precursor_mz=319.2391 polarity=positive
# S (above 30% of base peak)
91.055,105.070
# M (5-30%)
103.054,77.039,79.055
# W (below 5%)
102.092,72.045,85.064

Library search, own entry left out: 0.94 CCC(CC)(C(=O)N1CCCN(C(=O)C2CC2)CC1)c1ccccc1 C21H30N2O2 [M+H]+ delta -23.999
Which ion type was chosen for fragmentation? [M+H]+
Neutral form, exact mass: 318.2307
Proposed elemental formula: C19H30N2O2
Can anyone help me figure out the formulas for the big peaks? 105.070 C8H9+, 103.054 C8H7+, 77.039 C6H5+
Which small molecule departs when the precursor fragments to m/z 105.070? C11H22N2O2
Structure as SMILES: c1ccc(C(C)(C)C(C)NC(=O)CCNC(=O)C(C)(C)C)cc1
Instrument: Bruker timsTOF Pro 2
Which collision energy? 60 eV
CCS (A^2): 184.5
